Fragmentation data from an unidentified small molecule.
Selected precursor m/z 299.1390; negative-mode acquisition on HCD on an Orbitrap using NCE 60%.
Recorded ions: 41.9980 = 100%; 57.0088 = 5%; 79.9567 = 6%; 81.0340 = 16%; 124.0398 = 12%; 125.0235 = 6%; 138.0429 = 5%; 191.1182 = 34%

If [M-H]- is correct, the neutral compound is 299.1390 + 1.0073 = 300.1463 Da.
Entry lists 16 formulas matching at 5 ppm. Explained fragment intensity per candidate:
C11H21N6O2P -0.3 ppm, 94%
C10H17FN8O2 +1.4 ppm, 94%
C17H20N2O3 -3.7 ppm, 97%
C8H22FN6O3P -4.1 ppm, 87%
Selected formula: C17H20N2O3 (error -3.7 ppm, RDBE 9).
Explained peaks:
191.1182 C11H15N2O-, loss of C6H4O2
138.0429 C6H6N2O2-, loss of C11H13O
124.0398 C6H6NO2-, loss of C11H13NO
81.0340 C5H5O-, loss of C12H14N2O2
57.0088 CHN2O-, loss of C16H18O2
41.9980 CNO-, loss of C16H19NO2; cyanate
Which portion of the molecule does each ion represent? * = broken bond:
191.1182 *NNC(=O)c1ccc(C(C)(C)C)cc1
138.0429 *NNC(=O)c1ccoc1C
124.0398 *NC(=O)c1ccoc1C
81.0340 *c1ccoc1C
What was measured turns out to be Cc1occc1C(=O)NNC(=O)c1ccc(C(C)(C)C)cc1, i.e. C17H20N2O3.
